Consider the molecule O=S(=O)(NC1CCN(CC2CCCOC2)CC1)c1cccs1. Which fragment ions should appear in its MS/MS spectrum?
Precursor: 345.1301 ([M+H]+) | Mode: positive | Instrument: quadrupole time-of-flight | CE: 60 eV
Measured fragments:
**below 5%** 79.0542 [C6H7+], 81.0703 [C6H9+], 82.0647 [C5H8N+], 84.0817 [C5H10N+], 98.9904
**5-30%** 83.0732 [C5H9N+], 96.0815 [C6H10N+], 111.0916 [C6H11N2+], 146.9574 [C4H3O2S2+]
**above 30% of base peak** 70.0657 [C4H8N+], 98.0967 [C6H12N+]
CCS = 176.3
